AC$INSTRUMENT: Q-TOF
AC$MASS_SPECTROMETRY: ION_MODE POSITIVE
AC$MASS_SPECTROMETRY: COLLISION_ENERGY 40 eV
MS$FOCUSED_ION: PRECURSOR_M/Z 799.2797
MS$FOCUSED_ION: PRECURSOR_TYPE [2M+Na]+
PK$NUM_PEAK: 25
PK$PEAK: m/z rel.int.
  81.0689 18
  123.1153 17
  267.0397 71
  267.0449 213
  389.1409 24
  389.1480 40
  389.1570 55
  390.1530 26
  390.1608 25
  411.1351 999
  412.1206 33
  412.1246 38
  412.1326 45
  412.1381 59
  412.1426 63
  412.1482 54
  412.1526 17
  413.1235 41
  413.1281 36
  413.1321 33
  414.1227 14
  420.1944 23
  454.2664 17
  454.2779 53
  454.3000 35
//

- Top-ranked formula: C20H24N2O4S
- State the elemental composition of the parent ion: C40H48N4NaO8S2+
- MS2 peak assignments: 411.1351 C20H24N2NaO4S+; 267.0449 C14H12NaO2S+
- Annotated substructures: amide, sulfonamide, benzene ring, furan
- What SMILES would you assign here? CC(NS(=O)(=O)c1ccc(NC(=O)c2ccco2)cc1)C1CC2CCC1C2
- Annotated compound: N-{4-[(1-{bicyclo[2.2.1]heptan-2-yl}ethyl)sulfamoyl]phenyl}furan-2-carboxamide
